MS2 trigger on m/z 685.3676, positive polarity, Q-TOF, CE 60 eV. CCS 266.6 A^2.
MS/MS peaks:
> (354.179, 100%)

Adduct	[2M+Na]+
Formula	C18H25N3O3
Fragments	354.179 C18H25N3NaO3+
